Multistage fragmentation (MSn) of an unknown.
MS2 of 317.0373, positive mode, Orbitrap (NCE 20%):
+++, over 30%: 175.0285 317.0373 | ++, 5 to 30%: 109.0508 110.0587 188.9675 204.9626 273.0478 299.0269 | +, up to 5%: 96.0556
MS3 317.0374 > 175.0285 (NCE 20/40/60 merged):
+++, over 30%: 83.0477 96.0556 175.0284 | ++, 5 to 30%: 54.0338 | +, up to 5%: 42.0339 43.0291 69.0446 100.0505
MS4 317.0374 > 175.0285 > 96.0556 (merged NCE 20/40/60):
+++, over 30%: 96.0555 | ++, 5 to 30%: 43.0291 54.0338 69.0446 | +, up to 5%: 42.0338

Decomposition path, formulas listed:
C10H13N4O4S2+ -(C6H6O2S)-> C4H7N4O2S+ -(HNO2S)-> C4H6N3+
Precursor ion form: [M+H]+
Identify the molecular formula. C10H12N4O4S2
Tentative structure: Cc1cc(S(=O)(=O)NCCc2ncn[nH]2)sc1C(=O)O
